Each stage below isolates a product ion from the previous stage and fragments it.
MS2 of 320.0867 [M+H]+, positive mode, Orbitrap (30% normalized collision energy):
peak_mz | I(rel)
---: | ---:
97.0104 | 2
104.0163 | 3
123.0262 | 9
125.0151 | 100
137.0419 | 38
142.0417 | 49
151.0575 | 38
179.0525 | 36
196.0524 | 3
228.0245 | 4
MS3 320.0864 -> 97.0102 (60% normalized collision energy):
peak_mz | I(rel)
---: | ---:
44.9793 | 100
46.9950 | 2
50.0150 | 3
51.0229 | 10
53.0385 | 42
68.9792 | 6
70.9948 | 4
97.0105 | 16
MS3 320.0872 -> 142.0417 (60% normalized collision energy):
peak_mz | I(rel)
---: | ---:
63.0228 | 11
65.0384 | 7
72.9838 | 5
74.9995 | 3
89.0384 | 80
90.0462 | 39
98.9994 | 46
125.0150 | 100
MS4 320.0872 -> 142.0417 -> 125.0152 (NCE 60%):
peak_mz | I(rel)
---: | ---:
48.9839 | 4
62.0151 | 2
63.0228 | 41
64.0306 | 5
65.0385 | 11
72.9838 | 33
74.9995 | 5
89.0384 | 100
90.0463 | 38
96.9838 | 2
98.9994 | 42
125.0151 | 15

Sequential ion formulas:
C17H19ClNOS+ -(C10H10OS)-> C7H9ClN+ -(H3N)-> C7H6Cl+
1. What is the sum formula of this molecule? C17H18ClNOS
2. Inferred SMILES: Cc1ccc(SCCC(=O)NCc2ccccc2Cl)cc1
